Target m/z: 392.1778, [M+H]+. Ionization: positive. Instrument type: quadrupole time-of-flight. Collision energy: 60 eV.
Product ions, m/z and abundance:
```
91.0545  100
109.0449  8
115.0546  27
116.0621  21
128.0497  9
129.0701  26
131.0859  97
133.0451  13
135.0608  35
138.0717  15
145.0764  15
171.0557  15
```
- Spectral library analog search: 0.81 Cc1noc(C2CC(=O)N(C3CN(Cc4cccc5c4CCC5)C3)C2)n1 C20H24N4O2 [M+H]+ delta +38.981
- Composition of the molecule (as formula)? C23H22FN3O2
- Propose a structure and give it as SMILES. CN1C(=O)CC(c2nc(C3CCCc4ccccc43)no2)C1c1ccc(F)cc1
